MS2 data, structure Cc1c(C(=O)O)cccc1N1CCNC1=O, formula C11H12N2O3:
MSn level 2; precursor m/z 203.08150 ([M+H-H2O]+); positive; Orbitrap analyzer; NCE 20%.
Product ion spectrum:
1) 203.08156	100 "C11H11N2O2+"
2) 132.08048	51 "C9H10N+"
3) 175.08650	19 "C10H11N2O+"
4) 117.05697	12 "C8H7N+"
